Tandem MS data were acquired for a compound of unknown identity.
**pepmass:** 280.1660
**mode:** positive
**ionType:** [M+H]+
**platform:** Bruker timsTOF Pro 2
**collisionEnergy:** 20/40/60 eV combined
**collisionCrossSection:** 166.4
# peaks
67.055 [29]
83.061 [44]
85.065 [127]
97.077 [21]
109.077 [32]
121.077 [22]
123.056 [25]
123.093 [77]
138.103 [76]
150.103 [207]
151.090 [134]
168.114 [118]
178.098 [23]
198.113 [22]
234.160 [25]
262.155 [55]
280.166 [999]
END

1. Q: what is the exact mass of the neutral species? 279.1583
2. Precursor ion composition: C14H22N3O3+
3. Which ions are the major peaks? 262.155 C14H20N3O2+, 168.114 C8H14N3O+, 150.103 C8H12N3+, 138.103 C7H12N3+, 123.093 C7H11N2+, 109.077 C6H9N2+, 85.065 C5H9O+, 83.061 C4H7N2+
4. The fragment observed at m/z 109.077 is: C6H9N2+
5. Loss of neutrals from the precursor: H2O (water) to 262.155
6. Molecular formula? C14H21N3O3
7. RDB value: 6
8. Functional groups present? amide; imidazole
9. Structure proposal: Cn1ccnc1C1OCCC1NC(=O)C1CCCCO1
10. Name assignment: N-[(2S,3S)-2-(1-methyl-1H-imidazol-2-yl)oxolan-3-yl]oxane-2-carboxamide
